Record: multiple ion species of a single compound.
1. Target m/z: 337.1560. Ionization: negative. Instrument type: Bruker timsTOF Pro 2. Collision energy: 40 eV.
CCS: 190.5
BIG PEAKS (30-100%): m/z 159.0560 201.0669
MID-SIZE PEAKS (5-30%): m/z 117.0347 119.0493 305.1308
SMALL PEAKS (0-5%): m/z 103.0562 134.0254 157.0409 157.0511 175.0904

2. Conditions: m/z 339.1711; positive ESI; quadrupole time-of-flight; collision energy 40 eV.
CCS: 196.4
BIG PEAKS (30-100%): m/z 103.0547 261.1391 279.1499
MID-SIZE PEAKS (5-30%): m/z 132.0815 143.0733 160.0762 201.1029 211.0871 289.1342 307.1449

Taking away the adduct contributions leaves 338.1633 from 337.1560 as [M-H]-, 338.1638 from 339.1711 as [M+H]+.
FORMULA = C20H22N2O3
FRAGMENTS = from the [M-H]- precursor, 305.1308 C19H17N2O2-; 201.0669 C11H9N2O2-; 159.0560 C9H7N2O-; 119.0493 C8H7O-; 117.0347 C8H5O-
SMILES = COC(C)(C(=O)Nc1ccc2c(c1)CCCC(=O)N2)c1ccccc1
